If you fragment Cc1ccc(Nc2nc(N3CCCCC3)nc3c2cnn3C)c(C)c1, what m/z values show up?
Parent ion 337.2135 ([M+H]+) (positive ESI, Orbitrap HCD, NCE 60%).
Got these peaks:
[(69.0694, 11) C5H9+;(84.0802, 11) C5H10N+;(105.0694, 9) C8H9+;(111.0910, 6);(130.0645, 15);(191.1284, 8);(226.1212, 6);(227.1287, 15);(237.1004, 13) C13H11N5+;(252.1238, 100) C14H14N5+;(254.1394, 6) C14H16N5+;(269.1503, 25) C14H17N6+;(281.1508, 45) C15H17N6+;(307.1660, 34) C17H19N6+;(335.1973, 44);(337.2131, 55) C19H25N6+]
